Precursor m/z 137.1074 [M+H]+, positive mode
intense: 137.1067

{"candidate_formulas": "C8H12N2 (+0.6 ppm)", "formula": "C8H12N2", "instrument": "Orbitrap ID-X", "collision_energy": "NCE 15%"}
